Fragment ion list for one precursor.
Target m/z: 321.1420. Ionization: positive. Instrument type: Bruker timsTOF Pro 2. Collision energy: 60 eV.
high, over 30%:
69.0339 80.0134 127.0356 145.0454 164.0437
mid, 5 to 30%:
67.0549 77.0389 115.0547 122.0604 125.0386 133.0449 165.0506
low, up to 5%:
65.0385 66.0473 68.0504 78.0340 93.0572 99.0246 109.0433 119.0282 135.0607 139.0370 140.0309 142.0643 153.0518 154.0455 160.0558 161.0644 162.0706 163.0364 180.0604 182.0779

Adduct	[M+H]+
Formula	C17H18F2N2O2
Name	1-[(5-cyclopropyl-1,2-oxazol-4-yl)methyl]-5-(2,5-difluorophenyl)pyrrolidin-3-ol
Smiles	OC1CC(c2cc(F)ccc2F)N(Cc2cnoc2C2CC2)C1
